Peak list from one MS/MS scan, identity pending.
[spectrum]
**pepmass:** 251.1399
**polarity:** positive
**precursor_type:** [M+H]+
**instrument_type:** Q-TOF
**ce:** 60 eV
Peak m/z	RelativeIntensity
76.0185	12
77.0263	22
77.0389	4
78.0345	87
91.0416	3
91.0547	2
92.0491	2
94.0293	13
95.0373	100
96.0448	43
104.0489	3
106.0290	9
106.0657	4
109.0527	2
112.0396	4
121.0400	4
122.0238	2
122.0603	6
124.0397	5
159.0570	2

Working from [M+H]+: M = 251.1399 - 1.0073 = 250.1326 Da.
Within 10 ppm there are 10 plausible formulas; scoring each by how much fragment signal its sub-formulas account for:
C13H18N2O3 +3.5 ppm, 99%
C11H15FN6 -6.4 ppm, 42%
C7H19N6O2P +7.6 ppm, 54%
Formula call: C13H18N2O3 | +3.5 ppm | RDBE 6
Main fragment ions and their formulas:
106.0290 C6H4NO+, loss of C7H15NO2
96.0448 C5H6NO+, loss of C8H13NO2
95.0373 C5H5NO+, loss of C8H14NO2
94.0293 C5H4NO+, loss of C8H15NO2
78.0345 C5H4N+, loss of C8H15NO3
77.0263 C5H3N+, loss of C8H16NO3
76.0185 C5H2N+, loss of C8H17NO3
Annotation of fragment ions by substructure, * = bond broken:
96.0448 *c1cc[nH]c(=O)c1
95.0373 *c1cc[nH]c(=O)c1
94.0293 *c1cc[nH]c(=O)c1
The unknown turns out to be 4-[(5S)-2,2,5-trimethylmorpholine-4-carbonyl]-1,2-dihydropyridin-2-one; its formula is C13H18N2O3 and its SMILES is CC1COC(C)(C)CN1C(=O)c1cc[nH]c(=O)c1.
